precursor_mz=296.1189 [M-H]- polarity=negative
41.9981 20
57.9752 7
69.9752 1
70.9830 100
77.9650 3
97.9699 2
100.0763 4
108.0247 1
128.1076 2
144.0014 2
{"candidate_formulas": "C10H13F2N9 (-0.1 ppm), C12H19N5O2S (+0.8 ppm), C12H16F5N3 (-0.9 ppm), C9H17F2N5O4 (+4.4 ppm), C9H17F6N3O (-4.7 ppm); 14 CHNOPSFCl formulas within 5 ppm", "formula": "C12H19N5O2S", "fragments": "100.0763 C5H10NO-; 41.9981 CNO-", "rdbe": "6", "groups": "amide, urea, piperazine", "name": "4-(2,2-dimethylpropanoyl)-N-(1,2,3-thiadiazol-5-yl)piperazine-1-carboxamide", "smiles": "CC(C)(C)C(=O)N1CCN(C(=O)Nc2cnns2)CC1", "instrument": "Orbitrap ID-X", "collision_energy": "NCE 60"}
